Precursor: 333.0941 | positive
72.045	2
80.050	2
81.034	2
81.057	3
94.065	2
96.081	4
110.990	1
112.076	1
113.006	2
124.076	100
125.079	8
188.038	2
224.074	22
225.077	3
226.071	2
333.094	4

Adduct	[M+H]+
Neutral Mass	332.0864
Formula	C13H20N2O4S2
Precursor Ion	C13H21N2O4S2+
Fragments	224.074 C11H14NO2S+; 96.081 C6H10N+; 81.057 C5H7N+
Name	N,N-dimethyl-5-{[(2-oxoazepan-3-yl)sulfanyl]methyl}furan-2-sulfonamide
Smiles	CN(C)S(=O)(=O)c1ccc(CSC2CCCCNC2=O)o1
Instrument	Bruker timsTOF Pro 2
Collision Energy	20/40/60 eV combined
Ccs	165.3
